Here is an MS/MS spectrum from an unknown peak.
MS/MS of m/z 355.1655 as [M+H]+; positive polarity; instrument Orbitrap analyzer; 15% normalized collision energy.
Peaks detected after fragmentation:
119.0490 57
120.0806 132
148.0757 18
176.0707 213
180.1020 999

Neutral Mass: 354.1580
Precursor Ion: C20H23N2O4+
Fragments: 180.1020 C10H14NO2+; 176.0707 C10H10NO2+; 120.0806 C8H10N+; 119.0490 C8H7O+
Diagnostic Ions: 120.0806 = phenylalanine immonium
Formula: C20H22N2O4
Rdbe: 11
Groups: ester, amide, methoxy, benzene ring
Smiles: COC(=O)C(Cc1ccccc1)NC(=O)CNC(=O)c1ccc(C)cc1
